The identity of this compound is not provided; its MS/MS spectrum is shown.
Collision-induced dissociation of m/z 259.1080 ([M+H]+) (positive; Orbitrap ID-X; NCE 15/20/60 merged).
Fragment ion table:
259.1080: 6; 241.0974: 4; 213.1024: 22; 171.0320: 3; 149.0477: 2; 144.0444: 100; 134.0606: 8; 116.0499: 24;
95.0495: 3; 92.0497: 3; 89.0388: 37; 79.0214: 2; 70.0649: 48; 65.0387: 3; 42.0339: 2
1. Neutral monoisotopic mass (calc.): 258.1004
2. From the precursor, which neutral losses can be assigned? H2O (water) to 241.0974; CH2O2 (formic acid (or H2O + CO)) to 213.1024
3. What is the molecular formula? C14H14N2O3
4. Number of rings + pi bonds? 9
5. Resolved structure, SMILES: O=C(NC1(C(=O)O)CCC1)c1cc2ccccc2[nH]1
